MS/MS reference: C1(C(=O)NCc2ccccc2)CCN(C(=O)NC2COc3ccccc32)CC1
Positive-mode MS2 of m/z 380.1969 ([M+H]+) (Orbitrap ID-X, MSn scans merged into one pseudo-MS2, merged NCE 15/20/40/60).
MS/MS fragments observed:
112.0757, 100 C6H10NO+
91.0541, 71 C7H7+
84.0807, 26 C5H10N+
262.1553, 25 C14H20N3O2+
245.1288, 17 C14H17N2O2+
263.1393, 15
55.0542, 13 C4H7+
65.0385, 11 C5H5+
